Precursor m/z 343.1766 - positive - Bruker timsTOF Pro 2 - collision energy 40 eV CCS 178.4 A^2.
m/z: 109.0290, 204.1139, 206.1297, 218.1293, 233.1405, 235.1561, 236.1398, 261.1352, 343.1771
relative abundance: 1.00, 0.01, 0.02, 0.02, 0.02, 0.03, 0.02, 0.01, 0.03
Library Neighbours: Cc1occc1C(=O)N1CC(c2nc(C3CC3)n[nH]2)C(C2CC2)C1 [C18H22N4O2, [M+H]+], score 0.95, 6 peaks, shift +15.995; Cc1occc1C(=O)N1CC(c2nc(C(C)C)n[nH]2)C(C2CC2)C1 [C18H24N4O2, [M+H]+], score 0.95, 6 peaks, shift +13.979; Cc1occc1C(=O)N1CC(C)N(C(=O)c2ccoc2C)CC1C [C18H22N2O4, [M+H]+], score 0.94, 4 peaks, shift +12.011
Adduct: [M+H]+
Neutral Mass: 342.1692
Formula: C18H22N4O3
Groups: amide, pyrrolidine, furan, pyrimidine
Smiles: Cc1occc1C(=O)N1CCC(c2cc(O)nc(N3CCCC3)n2)C1
